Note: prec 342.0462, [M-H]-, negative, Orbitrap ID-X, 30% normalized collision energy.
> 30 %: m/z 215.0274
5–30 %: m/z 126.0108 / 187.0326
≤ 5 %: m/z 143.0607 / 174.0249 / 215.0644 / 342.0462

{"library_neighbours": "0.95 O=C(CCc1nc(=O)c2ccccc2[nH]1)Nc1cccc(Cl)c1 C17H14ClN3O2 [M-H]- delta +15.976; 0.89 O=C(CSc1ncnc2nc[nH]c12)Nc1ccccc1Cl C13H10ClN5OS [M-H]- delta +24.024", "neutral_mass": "343.0546", "candidate_formulas": "C14H14FNO6S (+2.6 ppm), C17H14ClN3OS (-3.3 ppm), C10H13F4N5S2 (-4.0 ppm), C11H19Cl2F4NS (-4.8 ppm); 48 CHNOPSFCl formulas within 5 ppm", "formula": "C17H14ClN3OS", "smiles": "O=C(CSc1ncc(-c2ccccc2)[nH]1)Nc1cccc(Cl)c1"}
